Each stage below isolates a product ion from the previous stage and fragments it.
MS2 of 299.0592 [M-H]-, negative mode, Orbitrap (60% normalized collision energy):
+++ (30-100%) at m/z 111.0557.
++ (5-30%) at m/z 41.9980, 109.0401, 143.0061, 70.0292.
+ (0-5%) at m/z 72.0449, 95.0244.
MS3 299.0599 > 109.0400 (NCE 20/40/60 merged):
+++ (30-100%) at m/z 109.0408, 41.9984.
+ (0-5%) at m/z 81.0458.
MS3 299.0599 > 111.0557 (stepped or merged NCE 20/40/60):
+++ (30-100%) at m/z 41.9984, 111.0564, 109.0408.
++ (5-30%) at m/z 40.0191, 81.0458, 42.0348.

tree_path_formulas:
C13H13ClFN2O3- -(C8H8ClFO2)-> C5H5N2O-
C13H13ClFN2O3- -(C8H6ClFO2)-> C5H7N2O-
{"formula": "C13H14ClFN2O3", "smiles": "C1(CC(=O)O)C(=O)NCCN1Cc1ccc(F)cc1Cl"}
